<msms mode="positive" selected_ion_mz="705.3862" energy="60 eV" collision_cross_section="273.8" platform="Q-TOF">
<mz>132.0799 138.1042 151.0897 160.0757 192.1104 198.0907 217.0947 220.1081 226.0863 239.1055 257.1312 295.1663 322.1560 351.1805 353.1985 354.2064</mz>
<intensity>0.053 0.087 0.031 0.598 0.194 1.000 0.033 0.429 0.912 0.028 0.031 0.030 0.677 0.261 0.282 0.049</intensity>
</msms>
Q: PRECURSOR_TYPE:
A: [2M+H]+
Q: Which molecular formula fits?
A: C20H24N4O2
Q: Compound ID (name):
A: (4S,5S)-5-(1,5-dimethyl-1H-pyrazol-4-yl)-1-methyl-4-(1,2,3,4-tetrahydroquinoline-1-carbonyl)pyrrolidin-2-one
Q: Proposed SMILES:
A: Cc1c(C2C(C(=O)N3CCCc4ccccc43)CC(=O)N2C)cnn1C
